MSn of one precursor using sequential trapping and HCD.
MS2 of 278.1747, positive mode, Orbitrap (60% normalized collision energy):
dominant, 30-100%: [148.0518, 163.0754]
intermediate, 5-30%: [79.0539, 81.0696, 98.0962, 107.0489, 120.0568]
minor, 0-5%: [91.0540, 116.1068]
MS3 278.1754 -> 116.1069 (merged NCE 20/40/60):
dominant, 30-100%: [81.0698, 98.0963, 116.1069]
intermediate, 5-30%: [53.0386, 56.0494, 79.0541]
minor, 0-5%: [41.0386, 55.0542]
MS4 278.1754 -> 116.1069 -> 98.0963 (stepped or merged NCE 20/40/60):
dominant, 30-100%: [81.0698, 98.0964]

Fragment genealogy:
C16H24NO3+ -(C10H10O2)-> C6H14NO+ -(H2O)-> C6H12N+
Question: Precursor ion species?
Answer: [M+H]+
Question: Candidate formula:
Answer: C16H23NO3
Question: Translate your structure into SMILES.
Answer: CC(C)c1ccc(C(=O)NC2CCCCC2O)c(O)c1
